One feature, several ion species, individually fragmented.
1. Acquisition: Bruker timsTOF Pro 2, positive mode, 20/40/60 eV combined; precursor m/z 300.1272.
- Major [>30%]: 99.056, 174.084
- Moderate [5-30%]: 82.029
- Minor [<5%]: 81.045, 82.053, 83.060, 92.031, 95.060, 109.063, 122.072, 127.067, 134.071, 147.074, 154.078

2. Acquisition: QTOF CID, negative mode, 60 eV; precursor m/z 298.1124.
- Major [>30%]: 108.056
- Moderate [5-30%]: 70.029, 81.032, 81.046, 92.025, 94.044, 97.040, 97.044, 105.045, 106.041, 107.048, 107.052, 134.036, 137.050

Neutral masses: 299.1199 from 300.1272 as [M+H]+; 299.1197 from 298.1124 as [M-H]-.
Q: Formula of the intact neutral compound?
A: C12H15F2N5O2
Q: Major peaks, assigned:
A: from the [M+H]+ precursor, 174.084 C7H10F2N3+; 99.056 C4H7N2O+; 83.060 C4H7N2+; 82.029 C4H4NO+
Q: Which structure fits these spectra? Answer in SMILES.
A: Cc1cc(NC(=O)C(C)Nc2cnn(CC(F)F)c2)on1
